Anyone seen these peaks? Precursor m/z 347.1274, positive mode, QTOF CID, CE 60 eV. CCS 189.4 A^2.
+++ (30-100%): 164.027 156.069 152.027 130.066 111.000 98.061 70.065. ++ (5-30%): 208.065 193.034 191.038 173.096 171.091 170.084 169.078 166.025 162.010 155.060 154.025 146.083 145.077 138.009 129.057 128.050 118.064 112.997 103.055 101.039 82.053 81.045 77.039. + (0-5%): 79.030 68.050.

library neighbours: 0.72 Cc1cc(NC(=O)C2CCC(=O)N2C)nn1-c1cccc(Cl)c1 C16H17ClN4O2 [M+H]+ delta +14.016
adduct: [M+H]+
neutral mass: 346.1197
candidate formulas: C22H18O4 (-1.1 ppm), C17H19ClN4O2 (+1.4 ppm), C14H23ClN4O2S (-8.4 ppm); 88 CHNOPSFCl formulas within 10 ppm
formula: C17H19ClN4O2
fragments: 191.038 C10H8ClN2+; 156.069 C10H8N2+; 111.000 C6H4Cl+; 98.061 C5H8NO+; 70.065 C4H8N+
rdbe: 10
groups: amide; lactam; benzene ring; pyrazole; aryl chloride
smiles: n1(-c2cccc(Cl)c2)ncc(NC(=O)CC2CCCC(=O)N2)c1C
